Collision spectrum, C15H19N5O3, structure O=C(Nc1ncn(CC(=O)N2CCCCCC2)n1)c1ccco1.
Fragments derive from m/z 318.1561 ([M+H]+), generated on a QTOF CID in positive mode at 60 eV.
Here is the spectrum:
70.065	2	C4H8N+
79.055	7	C6H7+
81.070	11	C6H9+
93.021	5	C3HN4+
95.013	40	C5H3O2+
98.097	100	C6H12N+
112.113	29	C7H14N+
121.040	8
148.053	3
161.046	3	C7H5N4O+
173.046	2	C8H5N4O+
201.040	2	C9H5N4O2+
